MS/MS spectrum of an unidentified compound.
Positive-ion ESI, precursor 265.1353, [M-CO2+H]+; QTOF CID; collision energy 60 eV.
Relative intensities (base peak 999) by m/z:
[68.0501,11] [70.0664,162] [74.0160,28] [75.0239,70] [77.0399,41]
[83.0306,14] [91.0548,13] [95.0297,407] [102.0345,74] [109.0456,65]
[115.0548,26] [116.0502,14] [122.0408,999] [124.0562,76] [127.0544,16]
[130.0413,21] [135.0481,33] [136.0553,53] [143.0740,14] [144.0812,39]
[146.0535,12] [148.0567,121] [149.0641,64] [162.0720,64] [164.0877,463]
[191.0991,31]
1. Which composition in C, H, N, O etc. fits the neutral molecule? C15H17FN2O4
2. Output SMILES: CC(C(=O)O)C(=O)NC1CCCN(c2ccccc2F)C1=O
3. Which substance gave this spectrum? 2-{[1-(2-fluorophenyl)-2-oxopiperidin-3-yl]carbamoyl}-2-methylacetic acid
